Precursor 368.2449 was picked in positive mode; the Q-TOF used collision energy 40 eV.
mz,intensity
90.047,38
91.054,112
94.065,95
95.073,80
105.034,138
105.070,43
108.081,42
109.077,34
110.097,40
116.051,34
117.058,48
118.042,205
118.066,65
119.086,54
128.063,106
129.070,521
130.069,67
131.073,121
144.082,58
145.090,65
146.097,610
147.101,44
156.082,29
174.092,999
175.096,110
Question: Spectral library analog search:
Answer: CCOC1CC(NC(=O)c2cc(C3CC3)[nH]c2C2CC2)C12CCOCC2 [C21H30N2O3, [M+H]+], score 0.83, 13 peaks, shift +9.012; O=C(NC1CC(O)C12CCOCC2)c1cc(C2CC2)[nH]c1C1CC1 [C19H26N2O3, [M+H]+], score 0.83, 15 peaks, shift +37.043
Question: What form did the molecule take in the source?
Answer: [M+H]+
Question: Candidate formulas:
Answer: C21H29N5O (+1.1 ppm), C18H30FN5O2 (-2.0 ppm), C20H34ClN3O (-3.9 ppm), C15H31F2N5O3 (-5.1 ppm); 23 CHNOPSFCl formulas within 10 ppm
Question: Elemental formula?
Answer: C21H29N5O
Question: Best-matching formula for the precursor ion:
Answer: C21H30N5O+
Question: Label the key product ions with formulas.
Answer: 174.092 C11H12NO+; 146.097 C10H12N+; 131.073 C9H9N+; 129.070 C10H9+; 128.063 C10H8+; 118.042 C6H4N3+; 105.034 C7H5O+; 91.054 C7H7+
Question: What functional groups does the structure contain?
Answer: amide; tertiary amine; benzene ring
Question: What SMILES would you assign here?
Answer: CC(C)(C)n1cc(CN(Cc2ccc(C(=O)NC3CC3)cc2)C2CC2)nn1
